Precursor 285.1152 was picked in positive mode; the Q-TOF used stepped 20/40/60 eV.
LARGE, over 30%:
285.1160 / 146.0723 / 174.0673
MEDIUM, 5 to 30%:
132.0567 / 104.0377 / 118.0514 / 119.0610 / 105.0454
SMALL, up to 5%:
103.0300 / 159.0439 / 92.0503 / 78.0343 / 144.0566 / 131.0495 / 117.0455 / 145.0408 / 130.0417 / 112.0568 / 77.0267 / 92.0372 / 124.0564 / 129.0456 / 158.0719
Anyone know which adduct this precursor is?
[M+H]+
Candidate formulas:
C15H13FN4O (+2.1 ppm), C18H12N4 (+6.1 ppm), C10H16N6O2S (+8.4 ppm); 31 CHNOPSFCl formulas within 10 ppm
State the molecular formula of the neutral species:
C15H13FN4O
Formula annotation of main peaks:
174.0673 C9H8N3O+, 118.0514 C7H6N2+
Q: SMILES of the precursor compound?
CN(CC(=O)Nc1cccc(F)c1)c1ccc(C#N)nc1
